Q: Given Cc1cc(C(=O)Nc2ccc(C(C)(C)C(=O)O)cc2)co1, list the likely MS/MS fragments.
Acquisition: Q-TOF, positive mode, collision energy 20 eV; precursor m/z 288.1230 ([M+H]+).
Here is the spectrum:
> 30 %:
242.118 [C15H16NO2+]; 288.124 [C16H18NO4+]
5–30 %:
83.049 [C5H7O+]; 109.029 [C6H5O2+]; 202.087 [C12H12NO2+]; 206.082 [C11H12NO3+]; 260.126
≤ 5 %:
135.080 [C9H11O+]
CCS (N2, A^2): 174.5
